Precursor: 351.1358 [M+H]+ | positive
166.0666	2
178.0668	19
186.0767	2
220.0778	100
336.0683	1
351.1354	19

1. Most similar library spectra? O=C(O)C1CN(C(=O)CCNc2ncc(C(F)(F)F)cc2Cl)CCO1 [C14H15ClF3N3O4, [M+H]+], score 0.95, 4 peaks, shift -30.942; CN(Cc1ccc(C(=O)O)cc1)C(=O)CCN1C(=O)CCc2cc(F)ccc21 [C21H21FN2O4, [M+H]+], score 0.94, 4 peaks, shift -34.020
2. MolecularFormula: C17H19FN2O5
3. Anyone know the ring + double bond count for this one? 9
4. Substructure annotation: carboxylic acid, amide, lactam, benzene ring, morpholine, aryl fluoride
5. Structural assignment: O=C(O)C1CN(C(=O)CCN2C(=O)CCc3cc(F)ccc32)CCO1
6. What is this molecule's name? 4-[3-(6-fluoro-2-oxo-1,2,3,4-tetrahydroquinolin-1-yl)propanoyl]morpholine-2-carboxylic acid
7. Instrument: Bruker timsTOF Pro 2
8. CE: 20 eV
9. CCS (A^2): 176.1
